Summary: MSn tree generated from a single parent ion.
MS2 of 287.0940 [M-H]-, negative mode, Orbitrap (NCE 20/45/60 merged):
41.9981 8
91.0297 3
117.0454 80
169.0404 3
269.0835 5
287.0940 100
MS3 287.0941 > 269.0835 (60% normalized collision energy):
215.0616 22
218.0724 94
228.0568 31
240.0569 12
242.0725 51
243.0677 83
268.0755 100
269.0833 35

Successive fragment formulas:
C17H11N4O- -(H2O)-> C17H9N4-
Candidate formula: C17H12N4O. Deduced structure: O=C(Nc1cnc2ccccc2c1)c1ccc2nccn2c1.
